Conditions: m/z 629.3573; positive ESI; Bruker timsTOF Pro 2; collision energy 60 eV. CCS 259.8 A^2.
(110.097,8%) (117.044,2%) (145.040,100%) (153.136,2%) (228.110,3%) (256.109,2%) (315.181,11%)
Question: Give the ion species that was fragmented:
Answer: [2M+H]+
Question: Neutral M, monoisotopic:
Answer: 314.1743
Question: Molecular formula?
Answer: C17H22N4O2
Question: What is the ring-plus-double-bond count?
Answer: 9
Question: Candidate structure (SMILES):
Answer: CCCNC(=O)C1CCN(C(=O)c2cccc3[nH]ncc23)CC1
